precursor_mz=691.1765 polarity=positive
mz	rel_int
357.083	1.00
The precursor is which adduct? [2M+Na]+. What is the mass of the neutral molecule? 334.0929. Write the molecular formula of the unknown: C17H13F3N2O2. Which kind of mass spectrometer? Bruker timsTOF Pro 2. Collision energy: 20 eV. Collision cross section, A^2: 252.5.
